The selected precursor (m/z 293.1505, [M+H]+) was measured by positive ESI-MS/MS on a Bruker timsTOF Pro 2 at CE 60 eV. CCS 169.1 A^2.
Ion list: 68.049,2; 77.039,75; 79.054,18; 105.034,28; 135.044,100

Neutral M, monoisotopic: 292.1423
Which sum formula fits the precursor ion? C15H21N2O4+
Which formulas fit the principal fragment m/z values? 135.044 C8H7O2+, 105.034 C7H5O+, 79.054 C6H7+, 77.039 C6H5+
What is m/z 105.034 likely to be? C7H5O+
Which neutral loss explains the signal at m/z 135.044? C7H14N2O2
Key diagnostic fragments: 135.044 = methylenedioxybenzyl or methoxybenzoyl, 77.039 = phenyl
What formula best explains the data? C15H20N2O4
Ring/double-bond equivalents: 7
Functional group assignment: amide; alcohol; secondary amine; benzene ring; pyrrolidine
Resolved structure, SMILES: CCN(Cc1ccc2c(c1)OCO2)C(=O)C1CC(O)CN1
